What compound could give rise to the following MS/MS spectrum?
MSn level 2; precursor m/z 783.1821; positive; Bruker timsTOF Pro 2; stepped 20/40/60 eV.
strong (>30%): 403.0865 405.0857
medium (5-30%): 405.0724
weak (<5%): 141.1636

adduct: [2M+Na]+
formula: C18H21ClN2O3S
smiles: CC(C)COc1ccc(NC(=O)c2cnc(C3CCCO3)s2)cc1Cl
